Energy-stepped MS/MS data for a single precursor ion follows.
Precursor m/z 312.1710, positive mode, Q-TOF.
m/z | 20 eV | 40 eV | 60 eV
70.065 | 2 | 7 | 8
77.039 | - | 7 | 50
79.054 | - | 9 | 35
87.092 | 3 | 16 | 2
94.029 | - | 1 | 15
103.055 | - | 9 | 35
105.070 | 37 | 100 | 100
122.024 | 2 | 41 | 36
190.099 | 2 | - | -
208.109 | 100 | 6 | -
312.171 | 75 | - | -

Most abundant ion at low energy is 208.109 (C10H14N3O2+); at high energy it is 105.070 (C8H9+).
Question: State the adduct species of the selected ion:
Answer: [M+H]+
Question: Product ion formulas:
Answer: 208.109 C10H14N3O2+, 122.024 C6H4NO2+, 105.070 C8H9+, 103.055 C8H7+, 94.029 C5H4NO+, 87.092 C4H11N2+, 79.054 C6H7+, 77.039 C6H5+
Question: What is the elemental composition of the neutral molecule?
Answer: C18H21N3O2
Question: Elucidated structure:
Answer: CC(c1ccccc1)N1CCC(NC(=O)c2ccc(O)nc2)C1
Question: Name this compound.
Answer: 6-hydroxy-N-[1-(1-phenylethyl)pyrrolidin-3-yl]pyridine-3-carboxamide
